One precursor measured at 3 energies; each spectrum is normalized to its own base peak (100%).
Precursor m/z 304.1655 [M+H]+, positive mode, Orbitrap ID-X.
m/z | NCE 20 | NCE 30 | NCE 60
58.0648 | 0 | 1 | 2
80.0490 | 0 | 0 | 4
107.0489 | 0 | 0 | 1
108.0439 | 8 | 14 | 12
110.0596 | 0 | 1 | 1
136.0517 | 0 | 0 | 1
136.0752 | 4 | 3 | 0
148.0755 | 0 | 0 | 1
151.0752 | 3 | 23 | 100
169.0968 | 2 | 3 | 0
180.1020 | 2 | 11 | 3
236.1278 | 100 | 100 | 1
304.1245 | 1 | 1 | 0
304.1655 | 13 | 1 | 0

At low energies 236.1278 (C13H18NO3+) dominates the spectrum; 151.0752 (C9H11O2+) does so at high energies.
FRAGMENTS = 236.1278 C13H18NO3+; 180.1020 C10H14NO2+; 151.0752 C9H11O2+
FORMULA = C16H21N3O3
SMILES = COc1ccc(CC(=O)NCCCn2ccnc2)cc1OC
NAME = 2-(3,4-dimethoxyphenyl)-N-[3-(1H-imidazol-1-yl)propyl]acetamide
